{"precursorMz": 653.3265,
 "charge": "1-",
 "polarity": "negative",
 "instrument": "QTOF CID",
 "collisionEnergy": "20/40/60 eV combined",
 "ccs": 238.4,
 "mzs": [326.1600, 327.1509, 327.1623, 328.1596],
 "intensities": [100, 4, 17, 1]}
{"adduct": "[2M-H]-", "formula": "C15H20F3N5", "fragments": "326.1600 C15H19F3N5-"}
